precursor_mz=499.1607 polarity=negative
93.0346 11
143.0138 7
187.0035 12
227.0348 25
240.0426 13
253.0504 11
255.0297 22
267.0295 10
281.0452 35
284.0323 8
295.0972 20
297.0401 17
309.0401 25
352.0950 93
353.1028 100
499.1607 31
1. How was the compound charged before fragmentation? [M-H]-
2. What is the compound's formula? C26H28O10
3. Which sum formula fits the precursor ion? C26H27O10-
4. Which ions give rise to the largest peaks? 353.1028 C20H17O6-, 352.0950 C20H16O6-, 281.0452 C16H9O5-
5. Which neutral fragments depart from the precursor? C6H10O4 (an anhydro-deoxyhexose) to 353.1028
6. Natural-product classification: Shikimates and Phenylpropanoids / Flavonoids / Flavonols
7. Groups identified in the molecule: phenol; alcohol; glycoside; benzene ring; prenyl
8. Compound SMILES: CC(C)=CCc1c(O)cc(O)c2c(=O)c(OC3OC(C)C(O)C(O)C3O)c(-c3ccc(O)cc3)oc12
9. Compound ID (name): Baohuoside II
10. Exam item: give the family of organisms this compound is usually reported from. Berberidaceae
11. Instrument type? Orbitrap ID-X, MSn scans merged into one pseudo-MS2
12. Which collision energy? NCE 20/40/45/60 merged
